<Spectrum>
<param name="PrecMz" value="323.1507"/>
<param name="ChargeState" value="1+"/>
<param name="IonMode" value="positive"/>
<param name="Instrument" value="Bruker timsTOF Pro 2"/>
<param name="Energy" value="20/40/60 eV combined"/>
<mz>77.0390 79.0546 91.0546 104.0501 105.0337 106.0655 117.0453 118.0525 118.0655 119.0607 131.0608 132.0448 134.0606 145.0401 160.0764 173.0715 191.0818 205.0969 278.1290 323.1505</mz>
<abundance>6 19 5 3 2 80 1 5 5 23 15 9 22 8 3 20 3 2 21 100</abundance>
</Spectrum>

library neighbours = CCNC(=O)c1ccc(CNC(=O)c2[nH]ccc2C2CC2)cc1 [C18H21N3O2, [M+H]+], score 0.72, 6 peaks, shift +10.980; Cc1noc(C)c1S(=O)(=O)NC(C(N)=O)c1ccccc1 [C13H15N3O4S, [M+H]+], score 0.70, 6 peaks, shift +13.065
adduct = [M+H]+
neutral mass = 322.1430
formula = C18H18N4O2
fragments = 134.0606 C8H8NO+, 119.0607 C7H7N2+, 106.0655 C7H8N+
smiles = C(NC(=O)CCn1cnc2ccccc21)(C(N)=O)c1ccccc1
